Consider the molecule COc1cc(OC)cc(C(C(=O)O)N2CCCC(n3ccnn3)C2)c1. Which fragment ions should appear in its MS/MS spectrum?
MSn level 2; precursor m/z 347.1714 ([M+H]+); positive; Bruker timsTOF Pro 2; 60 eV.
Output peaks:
+++ (30-100%): 77.039 [C6H5+] / 84.081 [C5H10N+] / 108.057 [C5H6N3+] / 124.053 / 139.076 [C8H11O2+] / 163.040 [C9H7O3+] / 199.055 / 214.079 | ++ (5-30%): 96.057 [C4H6N3+] / 107.050 [C7H7O+] / 135.044 [C8H7O2+] / 254.140 [C13H20NO4+]
